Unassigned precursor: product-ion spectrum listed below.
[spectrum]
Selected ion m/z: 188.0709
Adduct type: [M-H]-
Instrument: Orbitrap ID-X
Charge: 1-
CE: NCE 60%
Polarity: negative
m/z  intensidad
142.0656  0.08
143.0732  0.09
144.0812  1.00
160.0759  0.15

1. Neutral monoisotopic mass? 189.0790
2. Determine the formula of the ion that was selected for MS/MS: C11H10NO2-
3. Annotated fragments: 160.0759 C10H10NO-, 144.0812 C10H10N-, 143.0732 C10H9N-
4. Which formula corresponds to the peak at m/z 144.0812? C10H10N-
5. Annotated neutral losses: CO (carbon monoxide) to 160.0759; CO2 (carbon dioxide) to 144.0812
6. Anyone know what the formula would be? C11H11NO2
7. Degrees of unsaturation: 7
8. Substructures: carboxylic acid, benzene ring, indole
9. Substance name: 3,5-Dimethyl-1H-indole-2-carboxylic acid
10. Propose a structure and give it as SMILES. Cc1ccc2[nH]c(C(=O)O)c(C)c2c1
